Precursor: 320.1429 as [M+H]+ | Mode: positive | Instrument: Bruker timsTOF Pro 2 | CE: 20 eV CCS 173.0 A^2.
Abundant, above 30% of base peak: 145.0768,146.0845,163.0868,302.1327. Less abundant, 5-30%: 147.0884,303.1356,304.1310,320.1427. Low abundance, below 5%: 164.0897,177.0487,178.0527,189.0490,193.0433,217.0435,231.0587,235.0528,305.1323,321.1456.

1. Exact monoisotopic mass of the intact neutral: 319.1354
2. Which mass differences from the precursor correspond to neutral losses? H2O (water) to 302.1327
3. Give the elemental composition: C16H21N3O2S
4. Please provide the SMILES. CCN(C(=O)CS(=O)Cc1cn2c(C)cccc2n1)C1CC1
5. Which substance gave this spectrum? N-cyclopropyl-N-ethyl-2-({5-methylimidazo[1,2-a]pyridin-2-yl}methanesulfinyl)acetamide
